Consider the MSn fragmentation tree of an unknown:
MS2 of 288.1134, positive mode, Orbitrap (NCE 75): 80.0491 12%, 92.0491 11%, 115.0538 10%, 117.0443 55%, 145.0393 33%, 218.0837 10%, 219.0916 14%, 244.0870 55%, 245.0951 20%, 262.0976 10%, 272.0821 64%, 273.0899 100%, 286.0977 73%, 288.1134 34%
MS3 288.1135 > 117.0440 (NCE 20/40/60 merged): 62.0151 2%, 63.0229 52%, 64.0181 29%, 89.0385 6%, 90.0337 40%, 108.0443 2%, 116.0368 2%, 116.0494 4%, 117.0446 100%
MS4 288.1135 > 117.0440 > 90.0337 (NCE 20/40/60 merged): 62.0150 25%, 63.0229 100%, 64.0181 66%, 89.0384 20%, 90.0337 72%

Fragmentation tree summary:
C18H14N3O+ -(C11H9NO)-> C7H5N2+ -(CHN)-> C6H4N+
Q: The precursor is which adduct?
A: [M+H]+
Q: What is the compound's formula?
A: C18H13N3O
Q: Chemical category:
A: Organoheterocyclic compounds > Indoles and derivatives
Q: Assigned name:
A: Parvine
Q: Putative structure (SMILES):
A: c1c2n(c(=O)c3cnccc13)CCc1c-2[nH]c2ccccc12
